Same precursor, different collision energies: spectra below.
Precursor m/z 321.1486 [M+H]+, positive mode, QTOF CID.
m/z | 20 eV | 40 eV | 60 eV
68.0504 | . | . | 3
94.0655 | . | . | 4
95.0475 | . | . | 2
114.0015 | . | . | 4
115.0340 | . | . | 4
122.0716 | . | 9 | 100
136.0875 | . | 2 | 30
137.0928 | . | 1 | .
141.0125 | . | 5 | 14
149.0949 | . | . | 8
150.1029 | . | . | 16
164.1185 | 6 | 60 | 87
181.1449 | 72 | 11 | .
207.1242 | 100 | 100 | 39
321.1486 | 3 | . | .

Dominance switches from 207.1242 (C10H15N4O+) to 122.0716 (C6H8N3+) across the collision energy range.
{"fragments": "207.1242 C10H15N4O+, 181.1449 C9H17N4+, 164.1185 C9H14N3+, 150.1029 C8H12N3+, 141.0125 C5H5N2OS+, 136.0875 C7H10N3+, 122.0716 C6H8N3+", "formula": "C14H20N6OS", "smiles": "Cc1csc(NC(=O)NCCCc2nnc3n2CCCC3)n1"}
